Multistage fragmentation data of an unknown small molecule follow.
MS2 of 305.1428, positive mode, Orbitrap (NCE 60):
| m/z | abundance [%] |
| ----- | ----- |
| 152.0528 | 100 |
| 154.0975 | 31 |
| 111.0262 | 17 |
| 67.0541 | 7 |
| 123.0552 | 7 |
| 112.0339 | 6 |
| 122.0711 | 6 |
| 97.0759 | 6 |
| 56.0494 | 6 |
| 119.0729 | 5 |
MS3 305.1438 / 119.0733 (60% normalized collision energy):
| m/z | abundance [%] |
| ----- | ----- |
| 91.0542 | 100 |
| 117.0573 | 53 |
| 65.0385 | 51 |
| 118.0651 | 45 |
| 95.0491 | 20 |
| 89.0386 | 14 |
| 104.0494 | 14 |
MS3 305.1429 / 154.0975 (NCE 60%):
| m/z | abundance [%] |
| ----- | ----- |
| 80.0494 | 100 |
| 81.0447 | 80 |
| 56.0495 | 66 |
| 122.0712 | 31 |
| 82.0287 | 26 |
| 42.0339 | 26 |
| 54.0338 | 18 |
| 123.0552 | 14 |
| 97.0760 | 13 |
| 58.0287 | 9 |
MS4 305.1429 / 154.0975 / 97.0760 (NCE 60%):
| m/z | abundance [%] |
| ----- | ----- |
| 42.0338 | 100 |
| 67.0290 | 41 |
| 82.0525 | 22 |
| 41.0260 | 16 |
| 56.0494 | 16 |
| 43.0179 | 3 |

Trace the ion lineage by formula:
C15H21N4OS+, minus C8H9NS gives C7H12N3O+, minus C2H3NO gives C5H9N2+
1. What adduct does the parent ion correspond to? [M+H]+
2. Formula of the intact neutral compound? C15H20N4OS
3. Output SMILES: COc1nc(C)cc(N(C)Cc2nc3c(s2)CCCC3)n1
